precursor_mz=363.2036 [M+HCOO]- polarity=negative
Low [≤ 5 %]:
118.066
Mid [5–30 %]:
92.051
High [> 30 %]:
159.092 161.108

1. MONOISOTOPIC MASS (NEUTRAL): 318.2056
2. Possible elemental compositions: C17H26N4O2 (-0.6 ppm), C15H25F3N4 (+7.1 ppm), C13H22N10 (+7.9 ppm); 13 CHNOPSFCl formulas within 10 ppm
3. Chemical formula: C17H26N4O2
4. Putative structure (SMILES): CC(C)C(=O)NCCNC(=O)N1CCC(Nc2ccccc2)C1
5. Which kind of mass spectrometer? Bruker timsTOF Pro 2
6. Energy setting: 40 eV
7. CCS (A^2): 191.6
